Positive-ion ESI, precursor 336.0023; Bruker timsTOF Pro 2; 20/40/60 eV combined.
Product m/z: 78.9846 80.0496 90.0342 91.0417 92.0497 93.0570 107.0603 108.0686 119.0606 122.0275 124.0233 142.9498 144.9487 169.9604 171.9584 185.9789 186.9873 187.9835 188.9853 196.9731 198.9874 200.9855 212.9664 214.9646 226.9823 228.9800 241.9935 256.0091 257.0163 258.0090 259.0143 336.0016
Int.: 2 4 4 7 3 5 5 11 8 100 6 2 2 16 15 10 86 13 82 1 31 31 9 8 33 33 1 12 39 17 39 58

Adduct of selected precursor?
[M+H]+
So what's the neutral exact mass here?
334.9939
The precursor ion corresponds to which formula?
C10H15BrN3O3S+
Q: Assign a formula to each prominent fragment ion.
257.0163 C9H12BrN3O+, 226.9823 C8H8BrN2O+, 198.9874 C7H8BrN2+, 186.9873 C6H8BrN2+, 122.0275 C3H8NO2S+
Suggest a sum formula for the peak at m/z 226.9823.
C8H8BrN2O+
Single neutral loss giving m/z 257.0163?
CH3O2S
Molecular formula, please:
C10H14BrN3O3S
Determine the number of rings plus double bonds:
5
Key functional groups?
amide; sulfonamide; pyridine; aryl bromide
Give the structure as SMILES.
Cc1ccnc(NC(=O)CN(C)S(C)(=O)=O)c1Br
